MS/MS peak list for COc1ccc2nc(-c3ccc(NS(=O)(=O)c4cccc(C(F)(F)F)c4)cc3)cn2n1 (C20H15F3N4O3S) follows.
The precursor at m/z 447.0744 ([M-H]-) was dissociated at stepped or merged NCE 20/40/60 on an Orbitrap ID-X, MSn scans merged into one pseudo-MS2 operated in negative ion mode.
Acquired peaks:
dominant: 145.0270 [C7H4F3-], 208.9887 [C7H4F3O2S-], 325.0261
intermediate: 223.0623, 447.0742 [C20H14F3N4O3S-], 117.0459, 261.0642, 115.0302
